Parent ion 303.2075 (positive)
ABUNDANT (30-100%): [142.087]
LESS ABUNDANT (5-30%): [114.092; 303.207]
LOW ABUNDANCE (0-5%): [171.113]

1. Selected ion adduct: [M+H]+
2. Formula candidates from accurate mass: C18H26N2O2 (+2.6 ppm), C8H24F2N8O2 (+4.0 ppm), C13H24F2N6 (-9.4 ppm); 11 CHNOPSFCl formulas within 10 ppm
3. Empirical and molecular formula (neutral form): C18H26N2O2
4. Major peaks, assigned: 171.113 C8H15N2O2+; 142.087 C7H12NO2+; 114.092 C6H12NO+
5. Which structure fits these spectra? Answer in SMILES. CNC(=O)CCCCC(=O)N1CC(C)(C)C1c1ccccc1
6. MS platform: Bruker timsTOF Pro 2
7. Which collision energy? 20 eV
8. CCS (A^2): 175.5
